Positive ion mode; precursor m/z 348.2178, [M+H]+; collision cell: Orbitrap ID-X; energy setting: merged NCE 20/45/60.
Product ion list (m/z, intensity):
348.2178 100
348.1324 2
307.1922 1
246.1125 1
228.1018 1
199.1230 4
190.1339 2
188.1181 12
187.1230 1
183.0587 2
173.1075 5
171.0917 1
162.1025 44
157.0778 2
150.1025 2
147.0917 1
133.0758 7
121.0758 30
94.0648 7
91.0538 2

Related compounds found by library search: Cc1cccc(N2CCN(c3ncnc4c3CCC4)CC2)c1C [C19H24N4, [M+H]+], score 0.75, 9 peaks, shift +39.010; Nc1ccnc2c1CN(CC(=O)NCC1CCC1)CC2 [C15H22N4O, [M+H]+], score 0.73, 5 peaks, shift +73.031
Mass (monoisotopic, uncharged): 347.2110
Possible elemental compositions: C13H29N7O2S (+0.5 ppm), C21H25N5 (-1.4 ppm), C20H29NO4 (+2.5 ppm), C18H31F2NOS (+3.1 ppm), C18H26FN5O (-4.7 ppm); 10 CHNOPSFCl formulas within 5 ppm
Write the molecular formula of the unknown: C21H25N5
Detected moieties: benzene ring; imidazole; pyrimidine
Q: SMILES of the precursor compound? Cc1nc2c(c(N3CC(n4c(C(C)C)nc5ccccc54)C3)n1)CCC2
